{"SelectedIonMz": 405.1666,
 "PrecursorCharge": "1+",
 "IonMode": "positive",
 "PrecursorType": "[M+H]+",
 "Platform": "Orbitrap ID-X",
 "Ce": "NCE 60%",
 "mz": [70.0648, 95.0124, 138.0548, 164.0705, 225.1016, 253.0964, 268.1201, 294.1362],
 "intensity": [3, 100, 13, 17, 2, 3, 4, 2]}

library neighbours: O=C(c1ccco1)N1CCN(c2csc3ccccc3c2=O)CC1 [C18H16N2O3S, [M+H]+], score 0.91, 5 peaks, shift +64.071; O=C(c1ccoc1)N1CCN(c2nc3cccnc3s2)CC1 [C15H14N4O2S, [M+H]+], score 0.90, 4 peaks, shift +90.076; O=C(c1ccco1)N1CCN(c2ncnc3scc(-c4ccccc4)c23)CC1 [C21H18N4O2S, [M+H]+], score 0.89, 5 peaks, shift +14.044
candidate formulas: C13H30ClN4O6P (+0.4 ppm), C21H20N6O3 (-0.9 ppm), C29H24S (-1.4 ppm), C12H26ClFN6O6 (+1.7 ppm), C16H23F3N6OS (-3.2 ppm); 75 CHNOPSFCl formulas within 5 ppm
formula: C21H20N6O3
fragments: 268.1201 C14H14N5O+, 164.0705 C9H10NO2+, 138.0548 C7H8NO2+, 95.0124 C5H3O2+
rdbe: 15
groups: amide; methoxy; benzene ring; piperazine; furan; pyrazole; pyrimidine
smiles: COc1ccc(-n2ncc3c(N4CCN(C(=O)c5ccco5)CC4)ncnc32)cc1
